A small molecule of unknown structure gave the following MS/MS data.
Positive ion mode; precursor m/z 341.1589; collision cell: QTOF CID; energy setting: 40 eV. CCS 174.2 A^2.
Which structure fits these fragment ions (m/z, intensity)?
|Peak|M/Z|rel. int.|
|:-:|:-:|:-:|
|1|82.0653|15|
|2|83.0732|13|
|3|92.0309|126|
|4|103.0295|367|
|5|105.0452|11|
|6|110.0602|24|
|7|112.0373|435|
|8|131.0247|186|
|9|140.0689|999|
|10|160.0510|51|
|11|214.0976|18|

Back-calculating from [M+H]+, 341.1589 - 1.0073 yields a neutral mass of 340.1516 Da.
Elemental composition C16H19F3N4O (+1.6 ppm, RDBE 8), picked from 50 formulas within 10 ppm.
Taking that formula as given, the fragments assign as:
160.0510 C8H6N3O+, loss of C8H14F3N
140.0689 C5H9F3N+, loss of C11H11N3O
131.0247 C7H3N2O+, loss of C9H17F3N2
112.0373 C3H5F3N+, loss of C13H15N3O
103.0295 C6H3N2+, loss of C10H17F3N2O
92.0309 C3H4F2N+, loss of C13H16FN3O
The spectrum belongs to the C16H19F3N4O compound CCN(CC1CCN(C(=O)c2ccc(C#N)cn2)C1)CC(F)(F)F.
